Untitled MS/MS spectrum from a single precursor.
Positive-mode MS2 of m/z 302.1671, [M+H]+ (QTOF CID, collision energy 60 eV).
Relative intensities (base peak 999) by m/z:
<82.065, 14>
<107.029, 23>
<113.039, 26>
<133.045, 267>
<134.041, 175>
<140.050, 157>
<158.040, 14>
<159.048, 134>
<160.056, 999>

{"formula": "C17H20FN3O", "smiles": "NC(=O)CC1CCN(Cc2ccc(F)c3cccnc23)CC1", "name": "2-{1-[(5-fluoroquinolin-8-yl)methyl]piperidin-4-yl}acetamide"}
